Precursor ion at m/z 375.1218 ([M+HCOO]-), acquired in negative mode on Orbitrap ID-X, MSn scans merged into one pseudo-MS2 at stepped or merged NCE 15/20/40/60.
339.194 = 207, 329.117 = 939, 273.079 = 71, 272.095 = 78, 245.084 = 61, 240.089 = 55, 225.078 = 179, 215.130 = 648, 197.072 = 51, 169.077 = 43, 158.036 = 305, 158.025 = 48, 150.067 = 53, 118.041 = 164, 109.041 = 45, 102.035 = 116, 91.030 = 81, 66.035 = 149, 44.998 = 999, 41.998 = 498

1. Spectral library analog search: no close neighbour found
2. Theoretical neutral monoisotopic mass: 330.1241
3. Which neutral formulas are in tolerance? C15H15FN6O2 (-1.4 ppm), C10H18F4N6S (-4.2 ppm), C12H16F2N6O3 (-4.8 ppm); 34 CHNOPSFCl formulas within 5 ppm
4. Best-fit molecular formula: C15H15FN6O2
5. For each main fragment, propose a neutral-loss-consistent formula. 329.117 C15H14FN6O2-; 245.084 C12H10FN4O-; 225.078 C12H9N4O-; 158.036 C8H4N3O-; 118.041 C6H4N3-; 91.030 C5H3N2-; 66.035 C4H4N-; 41.998 CNO-
6. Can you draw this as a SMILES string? Cc1noc(C2CC(F)CN2C(=O)Cn2nnc3ccccc32)n1
